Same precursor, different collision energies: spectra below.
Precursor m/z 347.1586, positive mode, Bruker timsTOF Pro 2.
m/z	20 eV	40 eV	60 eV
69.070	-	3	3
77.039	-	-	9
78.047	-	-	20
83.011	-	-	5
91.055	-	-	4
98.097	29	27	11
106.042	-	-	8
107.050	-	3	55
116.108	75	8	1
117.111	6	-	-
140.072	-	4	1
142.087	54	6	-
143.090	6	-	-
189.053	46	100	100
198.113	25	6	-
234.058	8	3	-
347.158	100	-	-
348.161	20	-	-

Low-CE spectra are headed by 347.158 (C16H22F3N2O3+); high-CE spectra are headed by 189.053 (C9H8F3O+).
Question: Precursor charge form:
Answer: [M+H]+
Question: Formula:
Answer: C16H21F3N2O3
Question: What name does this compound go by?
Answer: 3-(1-hydroxyethyl)-N-{[4-(2,2,2-trifluoroethoxy)phenyl]methyl}pyrrolidine-1-carboxamide
Question: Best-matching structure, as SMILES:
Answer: CC(O)C1CCN(C(=O)NCc2ccc(OCC(F)(F)F)cc2)C1
